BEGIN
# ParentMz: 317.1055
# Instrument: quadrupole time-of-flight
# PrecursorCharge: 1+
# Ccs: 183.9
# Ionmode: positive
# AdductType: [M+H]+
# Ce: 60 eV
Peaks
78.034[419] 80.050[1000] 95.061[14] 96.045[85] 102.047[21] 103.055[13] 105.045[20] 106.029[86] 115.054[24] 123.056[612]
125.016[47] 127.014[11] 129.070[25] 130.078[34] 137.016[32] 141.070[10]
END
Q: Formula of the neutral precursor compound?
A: C17H17ClN2O2
Q: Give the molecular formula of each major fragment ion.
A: 123.056 C6H7N2O+; 80.050 C5H6N+; 78.034 C5H4N+
Q: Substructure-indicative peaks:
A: 125.016 = chlorobenzyl
Q: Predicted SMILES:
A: c1(C(=O)NC2(c3ccc(Cl)cc3)CCOCC2)cccnc1
